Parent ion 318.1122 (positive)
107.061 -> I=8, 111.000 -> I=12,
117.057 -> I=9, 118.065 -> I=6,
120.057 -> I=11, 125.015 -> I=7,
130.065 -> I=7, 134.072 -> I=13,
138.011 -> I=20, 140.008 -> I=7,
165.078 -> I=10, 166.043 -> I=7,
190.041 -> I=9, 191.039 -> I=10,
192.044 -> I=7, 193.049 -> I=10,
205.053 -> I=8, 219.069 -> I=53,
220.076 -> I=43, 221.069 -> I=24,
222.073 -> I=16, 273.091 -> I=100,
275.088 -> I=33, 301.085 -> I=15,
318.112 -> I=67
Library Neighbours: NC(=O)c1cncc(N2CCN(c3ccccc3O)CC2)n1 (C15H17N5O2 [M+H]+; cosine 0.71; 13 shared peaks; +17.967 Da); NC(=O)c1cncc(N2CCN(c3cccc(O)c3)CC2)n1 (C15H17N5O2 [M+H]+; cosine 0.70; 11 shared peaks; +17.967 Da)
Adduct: [M+H]+
Formula: C15H16ClN5O
Diagnostic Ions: 125.015 = chlorobenzyl
Groups: amide, aniline nitrogen, benzene ring, piperazine, aryl chloride
Smiles: NC(=O)c1cncc(N2CCN(c3ccc(Cl)cc3)CC2)n1
Instrument: Bruker timsTOF Pro 2
Collision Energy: 20/40/60 eV combined
Ccs: 176.4
